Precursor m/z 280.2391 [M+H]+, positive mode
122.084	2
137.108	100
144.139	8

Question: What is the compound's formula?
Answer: C16H29N3O
Question: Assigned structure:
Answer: CC(C)C1OCCC1CNCc1c[nH]nc1C(C)(C)C
Question: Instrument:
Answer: Bruker timsTOF Pro 2
Question: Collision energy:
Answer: 20 eV
Question: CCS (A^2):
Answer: 170.1
